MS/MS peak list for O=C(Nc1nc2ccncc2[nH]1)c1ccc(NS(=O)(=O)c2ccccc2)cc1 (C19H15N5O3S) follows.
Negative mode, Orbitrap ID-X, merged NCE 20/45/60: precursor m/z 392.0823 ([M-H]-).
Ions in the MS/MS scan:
strong (>30%): 133.051 392.082 232.043
medium (5-30%): 168.081 159.031 132.044 92.050 91.042 251.081
weak (<5%): 257.039 374.072 155.004
